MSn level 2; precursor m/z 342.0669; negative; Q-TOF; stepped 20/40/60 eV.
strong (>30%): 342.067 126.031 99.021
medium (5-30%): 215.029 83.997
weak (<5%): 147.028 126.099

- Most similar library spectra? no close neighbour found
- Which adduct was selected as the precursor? [M-H]-
- Which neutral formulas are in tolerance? C15H13N5O3S (+0.8 ppm), C10H16F3N5OS2 (-1.9 ppm), C15H11ClFN7 (-2.0 ppm), C14H18Cl2F3NO (+7.1 ppm), C18H15FNO3P (-9.3 ppm); 93 CHNOPSFCl formulas within 10 ppm
- What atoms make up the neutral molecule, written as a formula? C15H13N5O3S
- Structural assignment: c1(Cc2ccccc2)csc(NC(=O)c2c([N+](=O)[O-])cnn2C)n1
